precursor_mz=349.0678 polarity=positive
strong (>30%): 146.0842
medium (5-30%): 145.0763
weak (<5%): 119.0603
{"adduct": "[M+H]+", "candidate_formulas": "C16H16N2O3S2 (+0.8 ppm), C13H17FN2O4S2 (-2.5 ppm), C13H21Cl2F2O2P (-5.5 ppm), C11H14F2N6OS2 (-9.6 ppm), C16H9ClN8 (-9.6 ppm); 124 CHNOPSFCl formulas within 10 ppm", "formula": "C16H16N2O3S2", "fragments": "146.0842 C9H10N2+, 145.0763 C9H9N2+", "smiles": "Cc1cccn2cc(CS(=O)c3ccccc3S(C)(=O)=O)nc12", "instrument": "Bruker timsTOF Pro 2", "collision_energy": "40 eV", "ccs": "174.7"}
